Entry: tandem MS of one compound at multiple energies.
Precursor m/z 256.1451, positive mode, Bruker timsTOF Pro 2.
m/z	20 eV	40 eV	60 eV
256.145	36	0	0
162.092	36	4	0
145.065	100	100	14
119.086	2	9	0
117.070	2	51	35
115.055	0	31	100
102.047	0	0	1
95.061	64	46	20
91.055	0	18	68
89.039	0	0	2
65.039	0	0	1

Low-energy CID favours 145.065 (C10H9O+), whereas high-energy CID favours 115.055 (C9H7+).
1. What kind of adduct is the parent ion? [M+H]+
2. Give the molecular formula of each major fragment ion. 162.092 C10H12NO+; 145.065 C10H9O+; 117.070 C9H9+; 115.055 C9H7+; 95.061 C5H7N2+; 91.055 C7H7+
3. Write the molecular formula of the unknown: C15H17N3O
4. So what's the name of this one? N-[1-(1H-imidazol-2-yl)ethyl]-2,3-dihydro-1H-indene-5-carboxamide
5. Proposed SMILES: CC(NC(=O)c1ccc2c(c1)CCC2)c1ncc[nH]1
